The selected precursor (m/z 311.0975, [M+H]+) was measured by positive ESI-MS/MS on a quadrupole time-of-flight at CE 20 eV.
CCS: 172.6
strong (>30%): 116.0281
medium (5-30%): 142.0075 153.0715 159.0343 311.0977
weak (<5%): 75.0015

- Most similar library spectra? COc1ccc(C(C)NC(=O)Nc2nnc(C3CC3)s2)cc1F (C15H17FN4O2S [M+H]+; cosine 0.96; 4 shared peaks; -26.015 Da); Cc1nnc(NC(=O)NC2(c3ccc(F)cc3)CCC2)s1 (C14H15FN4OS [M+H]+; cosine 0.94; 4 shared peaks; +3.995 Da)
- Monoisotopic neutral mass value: 310.0900
- Identify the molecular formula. C13H15FN4O2S
- Annotated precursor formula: C13H16FN4O2S+
- For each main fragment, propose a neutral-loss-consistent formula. 153.0715 C9H10FO+; 142.0075 C4H4N3OS+; 116.0281 C3H6N3S+
- Predicted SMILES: c1c(C(C)NC(=O)Nc2nnc(C)s2)ccc(OC)c1F
